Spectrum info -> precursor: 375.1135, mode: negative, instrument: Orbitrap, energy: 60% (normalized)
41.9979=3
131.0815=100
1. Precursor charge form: [M-H]-
2. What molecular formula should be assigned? C17H20N4O4S
3. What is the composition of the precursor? C17H19N4O4S-
4. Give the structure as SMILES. C(CCC(NC(=O)Cc1csc(-c2ccccc2)n1)C(=O)O)NC(N)=O
